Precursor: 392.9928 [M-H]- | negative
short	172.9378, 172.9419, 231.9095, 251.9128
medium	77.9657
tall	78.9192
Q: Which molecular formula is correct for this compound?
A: C13H16BrFN2O4S
Q: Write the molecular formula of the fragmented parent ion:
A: C13H15BrFN2O4S-
Q: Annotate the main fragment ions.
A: 172.9419 C6H3BrF-, 78.9192 Br-, 77.9657 NO2S-
Q: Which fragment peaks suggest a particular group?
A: 78.9192 = bromide
Q: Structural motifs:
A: carboxylic acid, tertiary amine, sulfonamide, benzene ring, piperidine, aryl fluoride, aryl bromide
Q: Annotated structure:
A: O=C(O)CN1CCC(NS(=O)(=O)c2cc(Br)ccc2F)CC1
Q: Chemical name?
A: 2-[4-(5-bromo-2-fluorobenzenesulfonamido)piperidin-1-yl]acetic acid
Q: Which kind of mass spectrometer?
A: Bruker timsTOF Pro 2
Q: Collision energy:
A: 60 eV
Q: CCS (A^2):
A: 178.7
